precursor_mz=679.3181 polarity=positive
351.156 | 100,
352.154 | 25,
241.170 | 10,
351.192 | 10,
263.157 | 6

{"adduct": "[2M+Na]+", "formula": "C16H20N6O2", "instrument": "Bruker timsTOF Pro 2", "collision_energy": "40 eV", "ccs": "244.6"}
